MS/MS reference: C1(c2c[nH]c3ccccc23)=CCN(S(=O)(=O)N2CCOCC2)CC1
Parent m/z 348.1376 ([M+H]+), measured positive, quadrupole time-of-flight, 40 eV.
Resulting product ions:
peak_mz,RA,annotation
84.0444,8,C4H6NO+
130.0655,10,C9H8N+
142.0657,16,C10H8N+
155.0727,9,
156.0814,11,C11H10N+
167.0733,8,
168.0810,33,C12H10N+
169.0842,22,
170.0968,32,C12H12N+
180.0818,7,C13H10N+
182.0925,40,
197.1081,100,C13H13N2+
Ion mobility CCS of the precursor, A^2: 182.9
